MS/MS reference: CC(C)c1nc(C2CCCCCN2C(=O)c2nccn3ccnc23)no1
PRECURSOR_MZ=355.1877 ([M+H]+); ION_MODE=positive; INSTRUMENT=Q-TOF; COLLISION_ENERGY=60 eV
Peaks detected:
> 91.0299 <0.08> = C5H3N2+
> 96.0812 <0.02> = C6H10N+
> 118.0409 <1.00> = C6H4N3+
> 120.0565 <0.14> = C6H6N3+
> 124.0765 <0.03> = C7H10NO+
> 146.0359 <0.07> = C7H4N3O+
CCS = 186.2
